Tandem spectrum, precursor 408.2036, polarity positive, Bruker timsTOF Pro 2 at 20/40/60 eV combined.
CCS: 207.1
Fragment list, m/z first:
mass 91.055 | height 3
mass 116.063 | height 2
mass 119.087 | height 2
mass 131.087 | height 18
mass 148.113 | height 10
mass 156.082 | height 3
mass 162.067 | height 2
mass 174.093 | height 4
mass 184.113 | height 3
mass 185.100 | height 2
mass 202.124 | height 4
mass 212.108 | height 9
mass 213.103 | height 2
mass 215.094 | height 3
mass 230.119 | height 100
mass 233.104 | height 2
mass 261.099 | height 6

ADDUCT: [M+H]+
FORMULA: C22H25N5O3
GROUPS: amide, benzene ring, pyridine, imidazole
SMILES: Cc1cccc2c1CN(C(=O)CCC(=O)Nc1ccc3c(n1)n(C)c(=O)n3C)CC2
